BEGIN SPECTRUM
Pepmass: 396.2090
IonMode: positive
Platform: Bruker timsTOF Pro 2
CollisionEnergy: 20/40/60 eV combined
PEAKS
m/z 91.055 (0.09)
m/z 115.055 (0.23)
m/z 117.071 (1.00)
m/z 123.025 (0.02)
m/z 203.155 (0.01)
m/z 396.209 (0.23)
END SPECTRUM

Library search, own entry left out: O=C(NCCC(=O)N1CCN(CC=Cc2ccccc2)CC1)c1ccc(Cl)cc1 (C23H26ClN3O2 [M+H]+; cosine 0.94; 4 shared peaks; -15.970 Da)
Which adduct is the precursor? [M+H]+
Monoisotopic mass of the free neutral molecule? 395.2009
Candidate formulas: C10H25F4N9O3 (+0.2 ppm), C16H26FN9S (+0.3 ppm), C14H28F2N7O2P (+1.8 ppm), C23H26FN3O2 (+2.1 ppm), C21H34NO2PS (-7.8 ppm); 66 CHNOPSFCl formulas within 10 ppm
Molecular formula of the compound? C23H26FN3O2
Which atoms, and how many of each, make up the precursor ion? C23H27FN3O2+
Enter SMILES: c1cc(C(=O)NCCC(=O)N2CCN(CC=Cc3ccccc3)CC2)ccc1F
Substance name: 4-fluoro-N-{3-oxo-3-[4-(3-phenylprop-2-en-1-yl)piperazin-1-yl]propyl}benzamide
